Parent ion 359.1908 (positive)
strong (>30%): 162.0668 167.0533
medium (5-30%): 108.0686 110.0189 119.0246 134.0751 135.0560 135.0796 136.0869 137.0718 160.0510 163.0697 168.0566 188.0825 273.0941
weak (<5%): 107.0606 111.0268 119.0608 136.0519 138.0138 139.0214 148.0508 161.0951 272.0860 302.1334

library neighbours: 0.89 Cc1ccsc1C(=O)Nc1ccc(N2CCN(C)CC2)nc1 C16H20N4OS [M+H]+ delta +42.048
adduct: [M+H]+
formula: C19H26N4OS
fragments: 273.0941 C14H15N3OS+, 188.0825 C10H10N3O+, 167.0533 C9H11OS+, 162.0668 C8H8N3O+, 136.0869 C7H10N3+, 119.0246 C6H3N2O+, 110.0189 C6H6S+, 108.0686 C6H8N2+
rdbe: 9
smiles: CCCc1cc(C(=O)Nc2ccc(N3CCN(C)CC3)nc2)sc1C
instrument: Bruker timsTOF Pro 2
collision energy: 60 eV
ccs: 201.0
